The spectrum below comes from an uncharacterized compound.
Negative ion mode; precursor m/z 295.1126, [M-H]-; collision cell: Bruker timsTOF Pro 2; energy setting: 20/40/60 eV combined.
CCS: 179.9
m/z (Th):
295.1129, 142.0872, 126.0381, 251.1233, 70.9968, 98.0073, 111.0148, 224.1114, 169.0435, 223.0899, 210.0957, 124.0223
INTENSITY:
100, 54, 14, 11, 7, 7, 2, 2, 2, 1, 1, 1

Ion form [M-H]-; neutral M computed as 295.1126 + 1.0073 = 296.1199.
At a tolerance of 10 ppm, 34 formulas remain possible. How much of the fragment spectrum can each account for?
C14H20N2O3S +1.4 ppm, 100%
C11H21FN2O4S -2.5 ppm, 99%
C8H21N6O2PS +4.9 ppm, 100%
Result: C14H20N2O3S (+1.4 ppm, RDBE 6). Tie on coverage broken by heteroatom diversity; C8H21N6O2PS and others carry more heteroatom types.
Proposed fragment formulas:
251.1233 C13H19N2OS-, loss of carbon dioxide (CO2)
142.0872 C7H12NO2-, loss of C7H7NOS
126.0381 C6H8NS-, loss of C8H11NO3
98.0073 C4H4NS-, loss of C10H15NO3
Which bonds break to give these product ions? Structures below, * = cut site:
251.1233 *CC1CCN(C(=O)CCc2scnc2C)CC1
142.0872 *N1CCC(CC(=O)O)CC1
126.0381 *CCc1scnc1C
98.0073 *c1scnc1C
Final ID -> Cc1ncsc1CCC(=O)N1CCC(CC(=O)O)CC1 | C14H20N2O3S
